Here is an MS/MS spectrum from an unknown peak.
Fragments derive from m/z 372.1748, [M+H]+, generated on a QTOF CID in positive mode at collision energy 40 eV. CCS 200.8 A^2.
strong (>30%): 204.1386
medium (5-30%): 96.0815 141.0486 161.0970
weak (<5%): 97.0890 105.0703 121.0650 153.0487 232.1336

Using [M+H]+, the arithmetic 372.1748 - 1.0073 gives 371.1675 Da for M.
70 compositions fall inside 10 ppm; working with C20H25N3O2S (+2.1 ppm; RDBE 10).
Explaining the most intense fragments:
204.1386 C13H18NO+, loss of C7H8N2OS
161.0970 C11H13O+, loss of C9H13N3OS
141.0486 C6H9N2S+, loss of C14H17NO2
96.0815 C6H10N+, loss of C14H16N2O2S
Bond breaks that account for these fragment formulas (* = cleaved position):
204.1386 *CN1CCC(Oc2ccc(C)cc2)CC1
141.0486 *Nc1nc2c(s1)CCC2
96.0815 *CN1CCC(*)CC1
In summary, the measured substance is Cc1ccc(OC2CCN(CC(=O)Nc3nc4c(s3)CCC4)CC2)cc1, of composition C20H25N3O2S.
